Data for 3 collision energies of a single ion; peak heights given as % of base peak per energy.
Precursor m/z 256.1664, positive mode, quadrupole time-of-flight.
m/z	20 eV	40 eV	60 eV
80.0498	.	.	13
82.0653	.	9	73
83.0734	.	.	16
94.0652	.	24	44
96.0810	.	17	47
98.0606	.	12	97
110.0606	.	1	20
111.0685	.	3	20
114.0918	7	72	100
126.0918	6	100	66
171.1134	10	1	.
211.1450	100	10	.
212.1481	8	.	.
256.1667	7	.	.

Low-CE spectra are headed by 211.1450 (C11H19N2O2+); high-CE spectra are headed by 114.0918 (C6H12NO+).
How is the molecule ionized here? [M+H]+. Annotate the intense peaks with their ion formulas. 211.1450 C11H19N2O2+; 171.1134 C8H15N2O2+; 126.0918 C7H12NO+; 114.0918 C6H12NO+; 111.0685 C6H9NO+; 110.0606 C6H8NO+; 98.0606 C5H8NO+; 96.0810 C6H10N+. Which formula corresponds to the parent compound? C12H21N3O3. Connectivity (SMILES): COCC1(C(N)=O)CCCN1CC(=O)N1CCC1.
